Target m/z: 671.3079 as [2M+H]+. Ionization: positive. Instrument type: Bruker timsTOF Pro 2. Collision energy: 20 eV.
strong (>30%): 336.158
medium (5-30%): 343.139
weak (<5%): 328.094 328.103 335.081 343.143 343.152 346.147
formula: C17H17N7O
smiles: n1c(C(=O)N2CCc3nnc(N)cc3C2)c(C)nn1-c1ccccc1
